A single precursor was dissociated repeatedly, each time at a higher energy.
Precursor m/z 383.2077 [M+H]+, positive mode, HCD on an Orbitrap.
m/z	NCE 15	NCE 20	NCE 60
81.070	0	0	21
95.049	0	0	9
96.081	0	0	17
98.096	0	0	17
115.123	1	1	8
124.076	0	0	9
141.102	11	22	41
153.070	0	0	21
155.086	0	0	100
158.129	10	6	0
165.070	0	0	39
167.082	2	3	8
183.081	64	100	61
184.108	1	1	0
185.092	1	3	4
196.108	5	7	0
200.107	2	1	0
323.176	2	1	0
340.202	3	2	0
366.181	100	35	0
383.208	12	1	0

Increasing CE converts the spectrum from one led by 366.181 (C21H24N3O3+) to one led by 155.086 (C12H11+).
1. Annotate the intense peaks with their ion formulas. 366.181 C21H24N3O3+, 183.081 C13H11O+, 165.070 C13H9+, 158.129 C7H16N3O+, 155.086 C12H11+, 153.070 C12H9+, 141.102 C7H13N2O+, 98.096 C6H12N+
2. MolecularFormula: C21H26N4O3
3. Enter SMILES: NC(=O)NCC1CCCN(C(=O)NCc2ccccc2Oc2ccccc2)C1
4. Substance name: 3-[(carbamoylamino)methyl]-N-[(2-phenoxyphenyl)methyl]piperidine-1-carboxamide
